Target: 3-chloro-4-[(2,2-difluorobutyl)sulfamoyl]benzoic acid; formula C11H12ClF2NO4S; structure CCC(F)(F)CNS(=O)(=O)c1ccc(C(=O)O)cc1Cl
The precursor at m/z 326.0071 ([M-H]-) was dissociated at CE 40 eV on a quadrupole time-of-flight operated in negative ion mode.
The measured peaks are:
+ (0-5%) | 126.9945 [C6H4ClO-]
++ (5-30%) | 242.0051 [C10H9ClNO2S-] 126.0111 262.0123
+++ (30-100%) | 174.9627 [C6H4ClO2S-] 189.9741 [C6H5ClNO2S-] 111.0007 [C6H4Cl-]
Ion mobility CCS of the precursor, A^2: 167.9
